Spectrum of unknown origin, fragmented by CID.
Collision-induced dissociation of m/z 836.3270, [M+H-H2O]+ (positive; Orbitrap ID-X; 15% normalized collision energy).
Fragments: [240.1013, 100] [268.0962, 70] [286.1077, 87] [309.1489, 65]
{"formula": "C47H51NO14", "smiles": "CC(=O)OC1C(=O)C2(C)C(O)CC3OCC3(OC(C)=O)C2C(OC(=O)c2ccccc2)C2(O)CC(OC(=O)C(O)C(NC(=O)c3ccccc3)c3ccccc3)C(C)=C1C2(C)C"}
